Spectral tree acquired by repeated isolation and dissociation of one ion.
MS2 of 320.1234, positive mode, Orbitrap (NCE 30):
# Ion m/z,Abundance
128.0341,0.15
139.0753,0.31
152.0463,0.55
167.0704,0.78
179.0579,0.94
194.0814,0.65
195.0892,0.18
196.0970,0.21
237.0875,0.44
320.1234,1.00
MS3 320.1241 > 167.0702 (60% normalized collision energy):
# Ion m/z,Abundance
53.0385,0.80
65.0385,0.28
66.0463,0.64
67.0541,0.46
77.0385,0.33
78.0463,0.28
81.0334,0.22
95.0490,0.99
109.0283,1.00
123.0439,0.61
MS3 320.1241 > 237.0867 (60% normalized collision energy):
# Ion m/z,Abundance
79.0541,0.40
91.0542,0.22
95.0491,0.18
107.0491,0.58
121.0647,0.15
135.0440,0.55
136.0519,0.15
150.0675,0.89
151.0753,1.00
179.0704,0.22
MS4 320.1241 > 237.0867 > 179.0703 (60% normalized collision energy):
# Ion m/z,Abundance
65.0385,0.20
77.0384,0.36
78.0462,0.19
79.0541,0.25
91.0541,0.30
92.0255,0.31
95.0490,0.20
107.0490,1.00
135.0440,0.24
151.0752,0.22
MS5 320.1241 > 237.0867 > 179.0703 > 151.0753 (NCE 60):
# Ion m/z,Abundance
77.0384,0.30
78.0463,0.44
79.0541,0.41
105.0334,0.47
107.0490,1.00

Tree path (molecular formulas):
C15H18N3O5+ -(C6H7N3O2)-> C9H11O3+
C15H18N3O5+ -(C4H5NO)-> C11H13N2O4+ -(CH2N2O)-> C10H11O3+ -(CO)-> C9H11O2+
By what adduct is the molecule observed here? [M+H]+. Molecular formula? C15H17N3O5. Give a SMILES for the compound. COc1cc(OC)c(OC)cc1C=NNC(=O)c1cc(C)on1. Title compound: 5-methyl-N'-(2,4,5-trimethoxybenzylidene)-3-isoxazolecarbohydrazide.
